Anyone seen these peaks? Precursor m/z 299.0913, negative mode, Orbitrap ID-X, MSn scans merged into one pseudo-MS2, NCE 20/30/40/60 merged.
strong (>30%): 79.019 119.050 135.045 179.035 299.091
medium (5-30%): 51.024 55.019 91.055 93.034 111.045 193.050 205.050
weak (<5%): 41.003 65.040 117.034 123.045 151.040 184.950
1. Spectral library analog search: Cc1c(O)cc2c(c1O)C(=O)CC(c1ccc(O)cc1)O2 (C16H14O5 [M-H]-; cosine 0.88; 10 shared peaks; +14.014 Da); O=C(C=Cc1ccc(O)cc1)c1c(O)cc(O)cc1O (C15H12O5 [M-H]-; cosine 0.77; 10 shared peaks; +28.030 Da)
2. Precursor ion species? [M-H]-
3. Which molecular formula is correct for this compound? C17H16O5
4. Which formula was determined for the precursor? C17H15O5-
5. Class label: Flavans
6. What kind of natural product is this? Shikimates and Phenylpropanoids; Flavonoids; Flavanones
7. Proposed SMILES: c1(C)c(O)c(C)c2c(c1O)C(=O)CC(c1ccc(O)cc1)O2
8. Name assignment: Farrerol
9. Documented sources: Rhododendron dauricum, Rhododendron farrerae, Bauhinia glauca, Rhododendron spinuliferum and 1 more
